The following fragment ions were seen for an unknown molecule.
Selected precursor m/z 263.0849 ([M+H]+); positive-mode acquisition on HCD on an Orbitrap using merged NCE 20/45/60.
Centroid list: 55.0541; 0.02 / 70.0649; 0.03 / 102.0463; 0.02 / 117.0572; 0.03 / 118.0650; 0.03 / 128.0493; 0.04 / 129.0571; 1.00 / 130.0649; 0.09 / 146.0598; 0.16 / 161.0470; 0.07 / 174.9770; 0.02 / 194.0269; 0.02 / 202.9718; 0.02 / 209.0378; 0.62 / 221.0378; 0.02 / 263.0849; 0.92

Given [M+H]+, one obtains M = 263.0849 - 1.0073 = 262.0776 Da.
We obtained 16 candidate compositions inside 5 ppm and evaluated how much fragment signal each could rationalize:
C13H14N2O2S +0.1 ppm, 98%
C7H13F3N2O5 -0.1 ppm, 32%
C11H8F2N6 -0.9 ppm, 88%
C5H16ClFN6OS -1.0 ppm, 34%
Since C13H14N2O2S explains more fragment intensity than any rival, it was chosen (+0.1 ppm, RDBE 8).
Sub-formulas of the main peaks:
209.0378 C9H9N2O2S+, loss of C4H6
130.0649 C9H8N+, loss of C4H7NO2S
129.0571 C9H7N+, loss of C4H8NO2S
128.0493 C9H6N+, loss of C4H9NO2S
70.0649 C4H8N+, loss of C9H7NO2S
Bond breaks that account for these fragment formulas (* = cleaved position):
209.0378 *NS(=O)(=O)c1ccc2ncccc2c1
130.0649 *c1ccc2ncccc2c1
129.0571 *c1ccc2ncccc2c1
128.0493 *c1ccc2ncccc2c1
Formula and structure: C13H14N2O2S; c1cc2ncccc2cc1S(=O)(=O)NCC1CC1
